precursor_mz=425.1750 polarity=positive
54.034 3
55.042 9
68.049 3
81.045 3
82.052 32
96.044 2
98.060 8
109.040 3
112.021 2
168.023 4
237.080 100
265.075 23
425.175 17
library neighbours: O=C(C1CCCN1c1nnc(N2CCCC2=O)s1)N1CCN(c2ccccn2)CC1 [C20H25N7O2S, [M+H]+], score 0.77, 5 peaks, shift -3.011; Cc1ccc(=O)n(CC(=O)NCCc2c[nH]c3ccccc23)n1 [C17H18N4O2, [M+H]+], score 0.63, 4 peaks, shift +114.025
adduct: [M+H]+
neutral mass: 424.1681
candidate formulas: C15H31F2O9P (+0.8 ppm), C21H24N6O2S (-1.0 ppm), C19H18F2N10 (-1.6 ppm), C17H32ClF3O4S (+3.6 ppm); 91 CHNOPSFCl formulas within 5 ppm
formula: C21H24N6O2S
fragments: 265.075 C11H13N4O2S+; 237.080 C10H13N4OS+; 168.023 C6H6N3OS+; 98.060 C5H8NO+; 82.052 C4H6N2+; 81.045 C4H5N2+; 68.049 C4H6N+; 55.042 C3H5N+
name: N-[2-(1H-indol-3-yl)ethyl]-1-[5-(2-oxopyrrolidin-1-yl)-1,3,4-thiadiazol-2-yl]pyrrolidine-2-carboxamide
smiles: O=C(NCCc1c[nH]c2ccccc12)C1CCCN1c1nnc(N2CCCC2=O)s1
instrument: Orbitrap ID-X, MSn scans merged into one pseudo-MS2
collision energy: merged NCE 20/30/40/60
